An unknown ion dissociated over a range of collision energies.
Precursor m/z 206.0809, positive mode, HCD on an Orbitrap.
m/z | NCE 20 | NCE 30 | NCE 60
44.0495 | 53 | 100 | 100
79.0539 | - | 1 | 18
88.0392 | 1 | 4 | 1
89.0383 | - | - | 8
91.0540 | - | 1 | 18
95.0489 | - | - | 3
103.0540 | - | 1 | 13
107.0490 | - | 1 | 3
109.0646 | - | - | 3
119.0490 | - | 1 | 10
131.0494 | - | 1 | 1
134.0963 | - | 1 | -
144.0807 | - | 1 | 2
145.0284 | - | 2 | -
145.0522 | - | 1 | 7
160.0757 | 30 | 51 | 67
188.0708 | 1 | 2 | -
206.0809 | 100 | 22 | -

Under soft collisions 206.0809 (C11H12NO3+) leads; under hard collisions 44.0495 (C2H6N+) leads.
Adduct: [M+H]+
Fragments: 160.0757 C10H10NO+; 103.0540 C8H7+; 91.0540 C7H7+; 79.0539 C6H7+; 44.0495 C2H6N+
Formula: C11H11NO3
Smiles: CN1CC(C(=O)O)c2ccccc2C1=O
